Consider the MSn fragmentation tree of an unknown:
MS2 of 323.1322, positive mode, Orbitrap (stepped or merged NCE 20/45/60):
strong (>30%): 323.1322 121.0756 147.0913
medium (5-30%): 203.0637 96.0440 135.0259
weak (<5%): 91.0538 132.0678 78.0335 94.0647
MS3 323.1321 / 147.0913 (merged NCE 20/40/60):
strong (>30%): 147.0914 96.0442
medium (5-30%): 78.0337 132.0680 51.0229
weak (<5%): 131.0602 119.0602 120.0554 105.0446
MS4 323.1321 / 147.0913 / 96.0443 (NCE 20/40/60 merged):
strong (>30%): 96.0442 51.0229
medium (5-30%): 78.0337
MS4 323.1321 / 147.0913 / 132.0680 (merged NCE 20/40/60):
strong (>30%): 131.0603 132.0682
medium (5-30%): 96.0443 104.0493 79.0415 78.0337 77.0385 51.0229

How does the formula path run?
C18H19N4S+, minus C9H8N2S gives C9H11N2+, minus CH3 gives C8H8N2+
Which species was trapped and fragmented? [M+H]+
Formula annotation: C18H18N4S
What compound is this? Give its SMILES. c1ccc(-c2csc(N3CCN(c4ccccn4)CC3)n2)cc1
